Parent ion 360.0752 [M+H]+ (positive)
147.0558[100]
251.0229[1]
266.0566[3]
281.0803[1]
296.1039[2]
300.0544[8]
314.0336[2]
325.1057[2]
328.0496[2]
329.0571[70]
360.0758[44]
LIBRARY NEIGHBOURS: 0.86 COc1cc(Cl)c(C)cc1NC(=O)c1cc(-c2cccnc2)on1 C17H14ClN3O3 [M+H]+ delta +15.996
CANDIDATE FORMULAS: C17H14ClN3O4 (+1.8 ppm), C15H16ClF2N3OS (+2.4 ppm), C11H20F2N3O2PS2 (-6.5 ppm), C12H20ClF2N3OS2 (-7.0 ppm), C16H17ClF2NO2P (+7.2 ppm); 119 CHNOPSFCl formulas within 10 ppm
FORMULA: C17H14ClN3O4
GROUPS: amide; methoxy; benzene ring; pyridine; aryl chloride
SMILES: COc1cc(NC(=O)c2cc(-c3cccnc3)on2)c(OC)cc1Cl
NAME: N-(4-chloro-2,5-dimethoxyphenyl)-5-(pyridin-3-yl)-1,2-oxazole-3-carboxamide
INSTRUMENT: Bruker timsTOF Pro 2
COLLISION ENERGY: 20 eV
CCS: 200.0
